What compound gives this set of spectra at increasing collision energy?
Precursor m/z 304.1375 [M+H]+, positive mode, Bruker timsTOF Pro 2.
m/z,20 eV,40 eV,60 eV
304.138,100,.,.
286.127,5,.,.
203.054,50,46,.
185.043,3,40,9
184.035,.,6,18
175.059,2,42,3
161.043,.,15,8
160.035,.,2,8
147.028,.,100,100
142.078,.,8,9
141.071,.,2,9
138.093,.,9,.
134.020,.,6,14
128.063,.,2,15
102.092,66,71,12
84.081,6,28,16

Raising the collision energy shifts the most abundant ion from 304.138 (C17H22NO2S+) to 147.028 (C9H7S+).
Can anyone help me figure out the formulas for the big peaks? 203.054 C12H11OS+, 185.043 C12H9S+, 184.035 C12H8S+, 175.059 C11H11S+, 161.043 C10H9S+, 147.028 C9H7S+, 134.020 C8H6S+, 102.092 C5H12NO+
What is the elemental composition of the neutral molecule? C17H21NO2S
Putative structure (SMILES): C(CC(=O)N1CCCC1CO)Cc1csc2ccccc12
